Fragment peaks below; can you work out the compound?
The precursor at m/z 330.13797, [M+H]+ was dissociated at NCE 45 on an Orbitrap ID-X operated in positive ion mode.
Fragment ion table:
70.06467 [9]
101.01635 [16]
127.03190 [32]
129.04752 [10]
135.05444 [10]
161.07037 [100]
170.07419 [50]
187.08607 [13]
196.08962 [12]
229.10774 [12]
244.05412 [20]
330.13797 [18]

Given [M+H]+, one obtains M = 330.13797 - 1.0073 = 329.1307 Da.
21 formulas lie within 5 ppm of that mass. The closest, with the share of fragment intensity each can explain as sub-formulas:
C14H21FN3O3P +0.7 ppm, 89%
C16H19N5OS -1.0 ppm, 100%
C8H21ClFN9S -1.9 ppm, 96%
C13H20FN5O2S -4.5 ppm, 96%
C8H18ClF2N9O +4.9 ppm, 80%
The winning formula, C16H19N5OS, shows a -1.0 ppm deviation and RDBE 10.
Assign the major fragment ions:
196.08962 C9H14N3S+, loss of C7H6N2O
187.08607 C11H11N2O+, loss of C5H9N3S
170.07419 C7H12N3S+, loss of C9H8N2O
161.07037 C9H9N2O+, loss of C7H11N3S
135.05444 C7H7N2O+, loss of C9H13N3S
129.04752 C5H9N2S+, loss of C11H11N3O
127.03190 C5H7N2S+, loss of C11H13N3O
Likely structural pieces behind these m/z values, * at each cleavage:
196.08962 *CCN(CC*)c1nc(C(C)C)ns1
187.08607 *CCN(CC*)c1nc2ccccc2o1
135.05444 *N(*)c1nc2ccccc2o1
129.04752 *c1nc(C(C)C)ns1
Output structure CC(C)c1nsc(N2CCN(c3nc4ccccc4o3)CC2)n1, formula C16H19N5OS.
